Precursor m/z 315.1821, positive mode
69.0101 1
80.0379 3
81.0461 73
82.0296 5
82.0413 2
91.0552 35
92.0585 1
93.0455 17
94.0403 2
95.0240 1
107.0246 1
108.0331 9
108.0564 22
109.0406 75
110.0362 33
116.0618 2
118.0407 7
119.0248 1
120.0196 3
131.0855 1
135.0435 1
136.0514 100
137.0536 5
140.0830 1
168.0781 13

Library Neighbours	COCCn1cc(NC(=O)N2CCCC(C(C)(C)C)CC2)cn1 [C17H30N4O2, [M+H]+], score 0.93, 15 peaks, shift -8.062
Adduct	[M+H]+
Candidate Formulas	C8H24FN8O2P (+1.4 ppm), C17H22N4O2 (+1.7 ppm), C17H30OS2 (+3.2 ppm), C12H22F4N4O (+5.9 ppm), C14H28F2O3S (+6.7 ppm); 28 CHNOPSFCl formulas within 10 ppm
Formula	C17H22N4O2
Fragments	168.0781 C7H10N3O2+; 136.0514 C6H6N3O+; 110.0362 C4H4N3O+; 109.0406 C5H5N2O+; 108.0564 C5H6N3+; 93.0455 C5H5N2+; 91.0552 C7H7+; 81.0461 C4H5N2+
Smiles	COCCn1cc(NC(=O)N2CC(C)C2c2ccccc2)cn1
Instrument	Bruker timsTOF Pro 2
Collision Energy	60 eV
Ccs	181.2
